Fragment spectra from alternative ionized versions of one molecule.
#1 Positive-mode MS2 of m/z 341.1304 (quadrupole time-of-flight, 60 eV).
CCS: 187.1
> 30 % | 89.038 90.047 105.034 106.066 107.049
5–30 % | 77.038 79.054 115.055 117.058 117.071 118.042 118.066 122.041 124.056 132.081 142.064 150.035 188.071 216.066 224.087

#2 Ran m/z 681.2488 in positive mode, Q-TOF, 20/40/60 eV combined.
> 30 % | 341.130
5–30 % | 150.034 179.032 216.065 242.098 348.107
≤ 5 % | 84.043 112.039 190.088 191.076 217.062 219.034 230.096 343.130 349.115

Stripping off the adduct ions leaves 340.1231 from 341.1304 as [M+H]+, 340.1208 from 681.2488 as [2M+H]+.
{"formula": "C19H17FN2O3", "fragments": "from the [M+H]+ precursor, 107.049 C7H7O+; 106.066 C7H8N+; 105.034 C7H5O+; 90.047 C7H6+; 89.038 C7H5+", "smiles": "Cc1cc(F)ccc1NC(=O)c1ccc(CN2C(=O)CCC2=O)cc1"}
